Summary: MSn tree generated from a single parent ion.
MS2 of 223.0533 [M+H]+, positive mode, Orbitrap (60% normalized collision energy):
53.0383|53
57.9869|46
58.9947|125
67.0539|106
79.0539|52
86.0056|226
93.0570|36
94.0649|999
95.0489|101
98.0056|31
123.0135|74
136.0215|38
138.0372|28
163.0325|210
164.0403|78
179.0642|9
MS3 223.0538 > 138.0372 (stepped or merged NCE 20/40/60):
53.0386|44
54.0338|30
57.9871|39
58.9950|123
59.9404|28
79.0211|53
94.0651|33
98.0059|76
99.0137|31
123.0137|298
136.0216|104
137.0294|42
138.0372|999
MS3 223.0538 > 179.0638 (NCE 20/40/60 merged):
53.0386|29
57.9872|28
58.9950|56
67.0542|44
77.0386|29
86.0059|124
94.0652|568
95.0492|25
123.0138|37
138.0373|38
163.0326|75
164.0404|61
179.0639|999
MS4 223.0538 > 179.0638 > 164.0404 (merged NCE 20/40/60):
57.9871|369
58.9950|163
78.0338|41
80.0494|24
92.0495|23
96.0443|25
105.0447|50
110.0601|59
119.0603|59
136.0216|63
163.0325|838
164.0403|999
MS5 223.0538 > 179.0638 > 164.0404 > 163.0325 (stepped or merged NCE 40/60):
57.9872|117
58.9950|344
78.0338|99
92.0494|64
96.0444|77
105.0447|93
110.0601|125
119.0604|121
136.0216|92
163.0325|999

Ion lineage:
C10H11N2O2S+ -(CO2)-> C9H11N2S+ -(CH3)-> C8H8N2S+ -(H)-> C8H7N2S+
- Best-fit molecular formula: C10H10N2O2S
- Proposed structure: Cc1cc(C(=O)O)c(C)n1-c1nccs1
- Title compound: 2,5-dimethyl-1-(1,3-thiazol-2-yl)-1H-pyrrole-3-carboxylic acid
